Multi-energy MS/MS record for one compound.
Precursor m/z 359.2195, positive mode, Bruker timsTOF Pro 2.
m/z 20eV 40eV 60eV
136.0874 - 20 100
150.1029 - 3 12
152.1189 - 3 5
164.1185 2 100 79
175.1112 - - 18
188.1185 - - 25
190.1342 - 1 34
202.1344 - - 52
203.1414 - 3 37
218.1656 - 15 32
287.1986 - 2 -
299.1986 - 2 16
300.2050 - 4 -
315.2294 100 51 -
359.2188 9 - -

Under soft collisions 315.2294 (C17H27N6+) leads; under hard collisions 136.0874 (C7H10N3+) leads.
Adduct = [M+H]+
Fragments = 315.2294 C17H27N6+; 299.1986 C16H23N6+; 218.1656 C13H20N3+; 202.1344 C12H16N3+; 190.1342 C11H16N3+; 188.1185 C11H14N3+; 164.1185 C9H14N3+; 150.1029 C8H12N3+
Formula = C18H26N6O2
Smiles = CCn1cnnc1C1CCCN(c2cc(C(C)(C)C)nc(C(=O)O)n2)C1
Name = 4-tert-butyl-6-[3-(4-ethyl-4H-1,2,4-triazol-3-yl)piperidin-1-yl]pyrimidine-2-carboxylic acid
